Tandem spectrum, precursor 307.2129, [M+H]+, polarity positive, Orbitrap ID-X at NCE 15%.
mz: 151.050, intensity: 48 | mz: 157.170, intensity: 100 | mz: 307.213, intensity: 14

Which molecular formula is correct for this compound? C16H26N4O2. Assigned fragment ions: 157.170 C9H21N2+; 151.050 C7H7N2O2+. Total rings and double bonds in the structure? 6. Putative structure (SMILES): CCN(CC)CC1CCN(C(=O)Nc2ccn(C)c(=O)c2)C1.
